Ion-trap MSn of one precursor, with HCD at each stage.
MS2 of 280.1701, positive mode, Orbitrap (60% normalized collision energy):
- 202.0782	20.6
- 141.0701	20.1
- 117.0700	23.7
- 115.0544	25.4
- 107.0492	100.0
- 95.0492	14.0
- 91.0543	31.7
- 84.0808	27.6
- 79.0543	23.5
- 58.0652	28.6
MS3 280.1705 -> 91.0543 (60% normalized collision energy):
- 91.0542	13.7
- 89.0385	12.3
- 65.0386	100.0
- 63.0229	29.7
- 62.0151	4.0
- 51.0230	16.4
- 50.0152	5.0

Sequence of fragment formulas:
C19H22NO+ -(C12H15NO)-> C7H7+
Which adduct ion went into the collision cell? [M+H]+. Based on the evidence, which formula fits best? C19H21NO. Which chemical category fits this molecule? Dibenzoxepines. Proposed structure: CN(C)CCC=C1c2ccccc2COc2ccccc21. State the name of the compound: doxepin.
